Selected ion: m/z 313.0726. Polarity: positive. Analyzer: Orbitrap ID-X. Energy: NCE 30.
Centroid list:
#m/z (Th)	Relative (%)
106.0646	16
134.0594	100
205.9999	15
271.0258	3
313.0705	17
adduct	[M+H]+
formula	C17H13ClN2O2
groups	carbamate, benzene ring, pyridine, aryl chloride
smiles	O=C(Oc1ccc(Cl)c2cccnc12)N(C)c1ccccc1
